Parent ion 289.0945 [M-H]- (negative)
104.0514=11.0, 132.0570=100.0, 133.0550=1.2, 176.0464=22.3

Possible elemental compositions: C13H14N4O4 (+0.9 ppm), C9H19FO9 (+1.6 ppm), C10H21ClF2N2OS (-4.6 ppm), C15H21Cl2F (+4.6 ppm), C12H18O8 (+5.5 ppm); 36 CHNOPSFCl formulas within 10 ppm. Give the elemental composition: C13H14N4O4. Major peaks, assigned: 132.0570 C7H6N3-. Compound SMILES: Cn1nnc2cc(C(=O)N3CCOCC3C(=O)O)ccc21. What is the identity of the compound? 4-(1-methyl-1H-1,2,3-benzotriazole-5-carbonyl)morpholine-3-carboxylic acid. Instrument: Bruker timsTOF Pro 2. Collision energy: 40 eV. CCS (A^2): 170.9.
